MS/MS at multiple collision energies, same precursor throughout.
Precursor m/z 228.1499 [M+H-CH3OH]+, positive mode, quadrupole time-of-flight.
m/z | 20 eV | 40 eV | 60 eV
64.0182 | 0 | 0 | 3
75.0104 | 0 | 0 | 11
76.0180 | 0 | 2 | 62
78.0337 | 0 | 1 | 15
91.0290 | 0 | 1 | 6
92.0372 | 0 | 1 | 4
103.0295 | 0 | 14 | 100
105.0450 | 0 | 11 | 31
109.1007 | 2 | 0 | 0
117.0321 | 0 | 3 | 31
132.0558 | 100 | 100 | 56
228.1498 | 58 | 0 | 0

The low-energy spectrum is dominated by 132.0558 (C7H6N3+), the high-energy spectrum by 103.0295 (C6H3N2+).
1. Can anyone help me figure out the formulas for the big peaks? 132.0558 C7H6N3+; 117.0321 C6H3N3+; 105.0450 C6H5N2+; 103.0295 C6H3N2+; 78.0337 C5H4N+; 76.0180 C5H2N+; 75.0104 C5HN+
2. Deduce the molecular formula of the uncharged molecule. C15H21N3O
3. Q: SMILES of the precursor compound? C(CC1(CNc2ccc(C#N)nc2)CCCC1)OC
